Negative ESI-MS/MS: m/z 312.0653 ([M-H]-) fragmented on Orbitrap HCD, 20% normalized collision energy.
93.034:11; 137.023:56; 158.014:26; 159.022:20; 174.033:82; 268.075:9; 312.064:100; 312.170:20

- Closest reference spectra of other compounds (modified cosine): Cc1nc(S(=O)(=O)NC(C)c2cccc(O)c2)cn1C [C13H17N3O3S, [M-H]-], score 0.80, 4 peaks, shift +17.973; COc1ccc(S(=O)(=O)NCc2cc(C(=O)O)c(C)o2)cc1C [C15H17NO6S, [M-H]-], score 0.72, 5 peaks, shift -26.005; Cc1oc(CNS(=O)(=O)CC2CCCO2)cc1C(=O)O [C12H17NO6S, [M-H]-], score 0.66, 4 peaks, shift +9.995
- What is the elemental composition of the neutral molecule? C12H15N3O5S
- Identify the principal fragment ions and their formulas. 174.033 C5H8N3O2S-, 159.022 C5H7N2O2S-, 158.014 C5H6N2O2S-, 137.023 C7H5O3-, 93.034 C6H5O-
- Neutral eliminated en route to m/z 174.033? C7H6O3
- Suggested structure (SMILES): Cc1n[nH]c(C)c1S(=O)(=O)NCc1cc(C(=O)O)c(C)o1
